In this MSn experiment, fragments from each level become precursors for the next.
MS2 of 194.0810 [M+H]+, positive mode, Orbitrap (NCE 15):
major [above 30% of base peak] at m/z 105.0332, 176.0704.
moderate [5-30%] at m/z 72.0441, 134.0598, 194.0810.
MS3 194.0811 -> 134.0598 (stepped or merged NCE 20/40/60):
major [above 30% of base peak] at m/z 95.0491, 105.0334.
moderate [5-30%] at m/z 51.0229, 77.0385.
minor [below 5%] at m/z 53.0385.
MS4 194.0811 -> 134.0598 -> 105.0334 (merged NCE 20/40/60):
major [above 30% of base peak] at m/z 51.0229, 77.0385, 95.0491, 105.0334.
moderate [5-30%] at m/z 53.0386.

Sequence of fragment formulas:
C10H12NO3+ -(C2H4O2)-> C8H8NO+ -(CH3N)-> C7H5O+
1. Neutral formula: C10H11NO3
2. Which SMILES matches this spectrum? O=C(O)CCNC(=O)c1ccccc1
3. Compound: Betamipron
